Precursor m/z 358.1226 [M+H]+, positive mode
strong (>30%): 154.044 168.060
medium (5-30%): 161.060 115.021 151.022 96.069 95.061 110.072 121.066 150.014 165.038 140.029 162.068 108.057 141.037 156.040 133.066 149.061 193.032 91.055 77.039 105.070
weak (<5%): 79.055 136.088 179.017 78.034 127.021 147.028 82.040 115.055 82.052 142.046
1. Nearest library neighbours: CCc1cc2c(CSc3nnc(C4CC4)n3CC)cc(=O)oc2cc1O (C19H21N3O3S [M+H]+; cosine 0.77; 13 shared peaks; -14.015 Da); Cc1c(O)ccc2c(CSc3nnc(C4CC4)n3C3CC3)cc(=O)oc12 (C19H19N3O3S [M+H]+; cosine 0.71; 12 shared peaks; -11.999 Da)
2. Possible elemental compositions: C18H17ClFN5 (-0.9 ppm), C18H19N3O3S (+1.7 ppm), C14H19N3O8 (-5.3 ppm), C14H21ClN5O2P (+8.9 ppm); 86 CHNOPSFCl formulas within 10 ppm
3. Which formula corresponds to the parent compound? C18H19N3O3S
4. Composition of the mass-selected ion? C18H20N3O3S+
5. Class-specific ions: 77.039 = phenyl
6. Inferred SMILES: c1(SCc2cc(=O)oc3c(C)c(O)ccc23)nnc(C2CC2)n1CC
7. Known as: 4-{[(5-cyclopropyl-4-ethyl-4H-1,2,4-triazol-3-yl)sulfanyl]methyl}-7-hydroxy-8-methyl-2H-chromen-2-one
8. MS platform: Bruker timsTOF Pro 2
9. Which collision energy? 60 eV
10. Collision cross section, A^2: 178.2
